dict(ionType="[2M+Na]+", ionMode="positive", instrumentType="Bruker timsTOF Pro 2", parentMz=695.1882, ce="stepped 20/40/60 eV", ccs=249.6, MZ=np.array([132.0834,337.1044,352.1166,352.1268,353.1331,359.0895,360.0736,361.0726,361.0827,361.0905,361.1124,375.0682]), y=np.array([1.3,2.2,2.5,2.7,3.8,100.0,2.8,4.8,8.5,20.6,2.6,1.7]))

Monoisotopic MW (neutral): 336.0989
What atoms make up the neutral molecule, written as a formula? C15H17ClN4O3
Candidate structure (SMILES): CNC(=O)C1CC(=O)N(C2CN(C(=O)c3cncc(Cl)c3)C2)C1
